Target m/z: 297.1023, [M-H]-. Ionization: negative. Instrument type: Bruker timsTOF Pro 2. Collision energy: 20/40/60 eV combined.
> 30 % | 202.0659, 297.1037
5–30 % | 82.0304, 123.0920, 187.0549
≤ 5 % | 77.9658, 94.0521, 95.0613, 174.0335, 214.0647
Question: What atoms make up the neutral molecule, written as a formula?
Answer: C12H18N4O3S
Question: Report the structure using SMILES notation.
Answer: CCn1nc(C)c(S(=O)(=O)NCc2ocnc2C)c1C
